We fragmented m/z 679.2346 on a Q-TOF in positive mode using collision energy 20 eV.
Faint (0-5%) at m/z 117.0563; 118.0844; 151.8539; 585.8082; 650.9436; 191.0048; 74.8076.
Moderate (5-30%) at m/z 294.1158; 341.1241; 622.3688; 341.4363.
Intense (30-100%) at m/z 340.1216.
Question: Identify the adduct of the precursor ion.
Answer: [2M+H]+
Question: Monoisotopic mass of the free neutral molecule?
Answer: 339.1140
Question: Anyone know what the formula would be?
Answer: C16H21NO5S
Question: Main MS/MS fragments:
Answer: 340.1216 C16H22NO5S+, 294.1158 C15H20NO3S+
Question: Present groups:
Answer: carboxylic acid, amide, sulfone, benzene ring
Question: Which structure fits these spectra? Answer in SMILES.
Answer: CC(C(=O)O)c1cccc(NC(=O)CS(=O)(=O)C2CCCC2)c1
